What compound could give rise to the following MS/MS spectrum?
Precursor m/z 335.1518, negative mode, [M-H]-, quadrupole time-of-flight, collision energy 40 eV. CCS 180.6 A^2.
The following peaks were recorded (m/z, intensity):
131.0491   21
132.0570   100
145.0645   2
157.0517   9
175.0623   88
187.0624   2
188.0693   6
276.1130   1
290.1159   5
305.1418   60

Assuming [M-H]-, subtracting the adduct gives 335.1518 + 1.0073 = 336.1591 Da for the neutral.
45 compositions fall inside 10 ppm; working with C19H20N4O2 (+1.3 ppm; RDBE 12).
Fragment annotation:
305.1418 C18H17N4O-, loss of formaldehyde (CH2O)
175.0623 C8H7N4O-, loss of C11H12O
157.0517 C8H5N4-, loss of C11H14O2
132.0570 C7H6N3-, loss of C12H13NO2
131.0491 C9H7O-, loss of C10H12N4O
Interpreted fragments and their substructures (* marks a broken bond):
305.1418 *C1(c2ccccc2)CCN(C(=O)c2ccnc3[nH]c(C)nc23)C1
175.0623 *N(*)C(=O)c1ccnc2[nH]c(C)nc12
132.0570 *c1ccnc2[nH]c(C)nc12
With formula C19H20N4O2, the structure that explains the spectrum is Cc1nc2c(C(=O)N3CCC(CO)(c4ccccc4)C3)ccnc2[nH]1.
